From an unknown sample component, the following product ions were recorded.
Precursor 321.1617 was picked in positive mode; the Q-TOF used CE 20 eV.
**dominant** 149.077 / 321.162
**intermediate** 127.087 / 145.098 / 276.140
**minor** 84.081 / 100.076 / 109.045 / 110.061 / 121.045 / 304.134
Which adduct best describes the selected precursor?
[M+H]+
Give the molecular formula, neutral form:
C17H21FN2O3
List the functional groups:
amide; alcohol; benzene ring; piperidine; aryl fluoride
Tentative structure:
NC(=O)C1(O)CCCN(C(=O)C2(c3cccc(F)c3)CCC2)C1
